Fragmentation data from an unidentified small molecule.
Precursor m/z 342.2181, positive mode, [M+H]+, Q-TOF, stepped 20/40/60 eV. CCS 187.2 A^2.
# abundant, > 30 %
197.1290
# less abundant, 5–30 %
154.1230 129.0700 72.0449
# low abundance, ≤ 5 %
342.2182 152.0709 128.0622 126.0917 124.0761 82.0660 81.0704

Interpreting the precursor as [M+H]+ gives M = 342.2181 - 1.0073, i.e. 341.2108 Da.
There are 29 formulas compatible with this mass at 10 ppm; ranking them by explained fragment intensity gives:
C20H27N3O2 +1.5 ppm, 99%
C17H28FN3O3 -1.9 ppm, 95%
C17H31N3O2S -8.4 ppm, 94%
C13H24FN9O +6.0 ppm, 35%
Note: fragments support C20H27N3O2 best. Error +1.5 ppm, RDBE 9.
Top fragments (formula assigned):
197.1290 C10H17N2O2+, loss of C10H11N
154.1230 C9H16NO+, loss of C11H12N2O
129.0700 C10H9+, loss of C10H19N3O2
72.0449 C3H6NO+, loss of C17H22N2O
The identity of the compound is C1CN(C(=O)NC2C3Cc4ccccc4C32)CCC1CC(=O)N(C)C, formula C20H27N3O2.
